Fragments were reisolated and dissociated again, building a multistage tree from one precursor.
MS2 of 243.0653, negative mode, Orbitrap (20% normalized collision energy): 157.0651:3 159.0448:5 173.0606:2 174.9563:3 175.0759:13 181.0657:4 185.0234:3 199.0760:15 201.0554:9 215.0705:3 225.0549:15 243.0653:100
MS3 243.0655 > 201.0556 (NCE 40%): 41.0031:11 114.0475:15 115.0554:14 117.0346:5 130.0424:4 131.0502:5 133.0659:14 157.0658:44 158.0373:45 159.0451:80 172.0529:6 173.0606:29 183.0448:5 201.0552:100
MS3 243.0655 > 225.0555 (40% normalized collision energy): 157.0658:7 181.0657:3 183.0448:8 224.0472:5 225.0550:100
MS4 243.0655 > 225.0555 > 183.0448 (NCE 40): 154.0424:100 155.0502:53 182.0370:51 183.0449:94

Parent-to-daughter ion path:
C14H11O4- -(C2H2O)-> C12H9O3-
C14H11O4- -(H2O)-> C14H9O3- -(C2H2O)-> C12H7O2-
1. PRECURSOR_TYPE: [M-H]-
2. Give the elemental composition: C14H12O4
3. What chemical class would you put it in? Phenylpropanoids and polyketides / Stilbenes
4. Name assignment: Oxyresveratrol
5. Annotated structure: Oc1cc(O)cc(C=Cc2ccc(O)cc2O)c1
